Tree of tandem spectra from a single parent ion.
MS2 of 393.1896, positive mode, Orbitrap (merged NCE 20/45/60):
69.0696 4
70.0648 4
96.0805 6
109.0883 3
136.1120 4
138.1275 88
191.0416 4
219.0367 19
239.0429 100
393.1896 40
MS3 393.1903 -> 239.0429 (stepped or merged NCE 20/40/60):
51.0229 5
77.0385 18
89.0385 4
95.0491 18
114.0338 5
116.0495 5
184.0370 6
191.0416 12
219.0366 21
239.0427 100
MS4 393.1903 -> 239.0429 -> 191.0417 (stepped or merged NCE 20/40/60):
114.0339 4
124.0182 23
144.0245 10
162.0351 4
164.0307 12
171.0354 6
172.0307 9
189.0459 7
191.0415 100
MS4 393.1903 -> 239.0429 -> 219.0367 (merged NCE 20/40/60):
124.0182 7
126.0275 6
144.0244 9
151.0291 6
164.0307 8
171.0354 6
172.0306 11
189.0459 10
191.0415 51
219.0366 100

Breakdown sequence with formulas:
C20H24F3N4O+ -(C9H18N2)-> C11H6F3N2O+ -(CHFO)-> C10H5F2N2+
C20H24F3N4O+ -(C9H18N2)-> C11H6F3N2O+ -(FH)-> C11H5F2N2O+
{"adduct": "[M+H]+", "formula": "C20H23F3N4O", "name": "N-[(1-cyclopropylpiperidin-4-yl)methyl]-1-phenyl-5-(trifluoromethyl)-1H-pyrazole-4-carboxamide", "smiles": "O=C(NCC1CCN(C2CC2)CC1)c1cnn(-c2ccccc2)c1C(F)(F)F"}
